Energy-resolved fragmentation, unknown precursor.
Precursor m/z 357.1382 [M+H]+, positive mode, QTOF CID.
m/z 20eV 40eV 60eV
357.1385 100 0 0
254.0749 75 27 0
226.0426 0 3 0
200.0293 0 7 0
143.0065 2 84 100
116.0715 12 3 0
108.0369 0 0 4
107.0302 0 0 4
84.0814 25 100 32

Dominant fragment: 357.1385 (C17H23ClFN2O3+) at low energy, 143.0065 (C7H5ClF+) at high energy.
FRAGMENTS: 254.0749 C13H14ClFNO+, 143.0065 C7H5ClF+, 116.0715 C5H10NO2+, 84.0814 C5H10N+
FORMULA: C17H22ClFN2O3
SMILES: OC(=O)CN(CC)C1CCN(C(=O)Cc2ccc(F)cc2Cl)CC1
NAME: 2-({1-[2-(2-chloro-4-fluorophenyl)acetyl]piperidin-4-yl}(ethyl)amino)acetic acid
